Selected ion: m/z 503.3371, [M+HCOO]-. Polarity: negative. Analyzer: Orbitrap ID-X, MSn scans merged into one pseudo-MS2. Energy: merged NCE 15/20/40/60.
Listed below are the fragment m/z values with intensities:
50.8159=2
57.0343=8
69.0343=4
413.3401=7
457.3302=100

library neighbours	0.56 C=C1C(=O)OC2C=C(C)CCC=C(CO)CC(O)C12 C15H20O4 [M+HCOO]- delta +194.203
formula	C29H46O4
precursor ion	C30H47O6-
fragments	457.3302 C29H45O4-; 69.0343 C4H5O-; 57.0343 C3H5O-
class	Oxosteroids
name	Platanic acid
smiles	CC(=O)C1CCC2(C(=O)O)CCC3(C)C(CCC4C5(C)CCC(O)C(C)(C)C5CCC43C)C12
